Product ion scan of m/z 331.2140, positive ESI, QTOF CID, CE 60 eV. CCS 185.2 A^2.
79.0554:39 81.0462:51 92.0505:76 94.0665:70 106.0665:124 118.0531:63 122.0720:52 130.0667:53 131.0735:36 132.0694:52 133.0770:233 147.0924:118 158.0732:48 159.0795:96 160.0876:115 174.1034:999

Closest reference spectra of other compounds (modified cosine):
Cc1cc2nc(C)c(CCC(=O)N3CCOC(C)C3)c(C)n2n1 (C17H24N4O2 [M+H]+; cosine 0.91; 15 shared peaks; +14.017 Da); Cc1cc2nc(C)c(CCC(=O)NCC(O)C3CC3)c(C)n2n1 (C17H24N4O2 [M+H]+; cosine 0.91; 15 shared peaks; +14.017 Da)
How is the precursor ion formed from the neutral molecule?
[M+H]+
Neutral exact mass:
330.2056
What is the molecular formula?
C18H26N4O2
Which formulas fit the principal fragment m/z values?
174.1034 C10H12N3+, 160.0876 C9H10N3+, 106.0665 C7H8N+
What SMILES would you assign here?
c1(CCC(=O)N2CCOC(CC)C2)c(C)nc2cc(C)nn2c1C
